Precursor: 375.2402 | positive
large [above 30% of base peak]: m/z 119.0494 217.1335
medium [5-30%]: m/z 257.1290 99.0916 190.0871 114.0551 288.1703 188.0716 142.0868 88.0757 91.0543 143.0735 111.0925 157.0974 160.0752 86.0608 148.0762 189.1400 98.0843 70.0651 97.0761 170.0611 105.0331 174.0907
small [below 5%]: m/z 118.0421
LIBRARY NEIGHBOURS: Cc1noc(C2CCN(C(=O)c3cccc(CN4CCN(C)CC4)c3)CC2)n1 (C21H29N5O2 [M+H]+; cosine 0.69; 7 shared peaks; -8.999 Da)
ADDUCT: [M+H]+
FORMULA: C20H30N4O3
FRAGMENTS: 288.1703 C16H22N3O2+; 257.1290 C15H17N2O2+; 217.1335 C13H17N2O+; 190.0871 C11H12NO2+; 188.0716 C11H10NO2+; 119.0494 C8H7O+; 114.0551 C5H8NO2+; 99.0916 C5H11N2+
SMILES: CN1CCN(Cc2ccc(C(=O)NCCC(=O)N3CCOCC3)cc2)CC1
NAME: 4-[(4-methylpiperazin-1-yl)methyl]-N-[3-(morpholin-4-yl)-3-oxopropyl]benzamide
INSTRUMENT: Bruker timsTOF Pro 2
COLLISION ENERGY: 40 eV
CCS: 215.8
